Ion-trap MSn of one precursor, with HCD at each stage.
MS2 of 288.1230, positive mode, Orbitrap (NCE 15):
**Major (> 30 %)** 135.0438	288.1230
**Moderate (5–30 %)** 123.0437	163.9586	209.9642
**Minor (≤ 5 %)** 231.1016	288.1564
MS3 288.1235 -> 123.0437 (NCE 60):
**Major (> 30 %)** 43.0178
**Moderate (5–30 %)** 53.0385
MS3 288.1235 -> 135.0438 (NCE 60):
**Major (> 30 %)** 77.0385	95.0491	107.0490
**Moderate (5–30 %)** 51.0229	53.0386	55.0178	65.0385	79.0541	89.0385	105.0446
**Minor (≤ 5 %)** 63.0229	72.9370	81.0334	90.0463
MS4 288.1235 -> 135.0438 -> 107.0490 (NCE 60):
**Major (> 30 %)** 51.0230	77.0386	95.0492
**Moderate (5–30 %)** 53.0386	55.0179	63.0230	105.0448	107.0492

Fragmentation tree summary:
C16H18NO4+ -(C9H11NO2)-> C7H7O2+
C16H18NO4+ -(C8H11NO2)-> C8H7O2+ -(CO)-> C7H7O+
Adduct	[M+H]+
Formula	C16H17NO4
Smiles	Cc1cc(C(=O)N(C)Cc2ccc(C(=O)O)cc2)c(C)o1
